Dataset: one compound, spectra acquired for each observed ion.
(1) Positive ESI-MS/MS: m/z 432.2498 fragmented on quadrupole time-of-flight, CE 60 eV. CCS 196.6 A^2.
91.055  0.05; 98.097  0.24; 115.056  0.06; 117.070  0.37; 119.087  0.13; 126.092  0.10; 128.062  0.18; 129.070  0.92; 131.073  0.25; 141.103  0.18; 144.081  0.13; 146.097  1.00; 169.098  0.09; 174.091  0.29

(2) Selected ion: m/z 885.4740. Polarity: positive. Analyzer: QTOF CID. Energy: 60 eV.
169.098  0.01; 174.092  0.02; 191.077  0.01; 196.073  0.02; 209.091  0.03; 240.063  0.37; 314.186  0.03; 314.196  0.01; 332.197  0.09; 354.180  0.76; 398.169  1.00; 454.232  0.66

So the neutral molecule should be 431.2425 from 432.2498 as [M+H]+, 431.2424 from 885.4740 as [2M+Na]+.
{"formula": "C23H33N3O5", "fragments": "from the [M+H]+ precursor, 174.091 C11H12NO+; 146.097 C10H12N+; 131.073 C9H9N+; 129.070 C10H9+; 117.070 C9H9+", "smiles": "C(=O)(C(=O)NCC1CCCCN1C(=O)OC(C)(C)C)N1CCc2ccccc2C1CO"}
